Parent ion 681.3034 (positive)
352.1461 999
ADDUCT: [2M+Na]+
FORMULA: C18H23N3OS
PRECURSOR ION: C36H46N6NaO2S2+
FRAGMENTS: 352.1461 C18H23N3NaOS+
INSTRUMENT: Bruker timsTOF Pro 2
COLLISION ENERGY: 40 eV
CCS: 268.9
